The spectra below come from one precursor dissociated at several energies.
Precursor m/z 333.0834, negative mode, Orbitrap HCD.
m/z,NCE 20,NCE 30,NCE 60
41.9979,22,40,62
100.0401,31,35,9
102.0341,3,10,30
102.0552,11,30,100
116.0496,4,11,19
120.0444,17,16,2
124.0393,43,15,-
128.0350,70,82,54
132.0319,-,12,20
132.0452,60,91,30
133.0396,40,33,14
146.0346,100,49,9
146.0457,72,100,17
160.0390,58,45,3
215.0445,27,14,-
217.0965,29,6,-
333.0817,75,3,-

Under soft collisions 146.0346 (C7H4N3O-) leads; under hard collisions 102.0552 (C4H8NO2-) leads.
{"adduct": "[M-H]-", "fragments": "146.0457 C5H8NO4-, 146.0346 C7H4N3O-, 128.0350 C5H6NO3-, 124.0393 C6H6NO2-, 102.0552 C4H8NO2-, 100.0401 C4H6NO2-, 41.9979 CNO-", "formula": "C14H14N4O6", "smiles": "O=C(O)CCC(NC(=O)Cn1nnc2ccccc2c1=O)C(=O)O"}
